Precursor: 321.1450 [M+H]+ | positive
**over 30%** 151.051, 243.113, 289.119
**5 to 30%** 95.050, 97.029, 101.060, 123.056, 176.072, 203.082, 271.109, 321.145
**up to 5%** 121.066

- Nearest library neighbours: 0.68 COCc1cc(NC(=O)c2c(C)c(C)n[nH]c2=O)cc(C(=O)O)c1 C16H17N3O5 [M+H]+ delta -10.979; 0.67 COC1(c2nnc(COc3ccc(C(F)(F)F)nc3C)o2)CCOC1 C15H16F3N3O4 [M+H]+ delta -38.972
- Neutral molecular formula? C16H20N2O5
- Precursor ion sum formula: C16H21N2O5+
- Structure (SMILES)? O(C)C1(c2nnc(COc3ccc(CCO)cc3)o2)CCOC1
- Instrument: Bruker timsTOF Pro 2
- CE: 20 eV
- CCS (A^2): 172.2
